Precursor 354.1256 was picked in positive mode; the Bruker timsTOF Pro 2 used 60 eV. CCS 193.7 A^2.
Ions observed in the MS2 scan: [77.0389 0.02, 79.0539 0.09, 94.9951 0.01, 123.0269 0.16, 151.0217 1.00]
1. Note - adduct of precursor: [M+Na]+
2. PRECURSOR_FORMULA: C17H21N3NaO2S+
3. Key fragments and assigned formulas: 151.0217 C8H7OS+; 123.0269 C7H7S+
4. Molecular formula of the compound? C17H21N3O2S
5. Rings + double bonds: 9
6. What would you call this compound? 3-(1-{4H,5H,6H-cyclopenta[b]thiophene-2-carbonyl}pyrrolidin-2-yl)-5-(propan-2-yl)-1,2,4-oxadiazole
7. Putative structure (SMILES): CC(C)c1nc(C2CCCN2C(=O)c2cc3c(s2)CCC3)no1
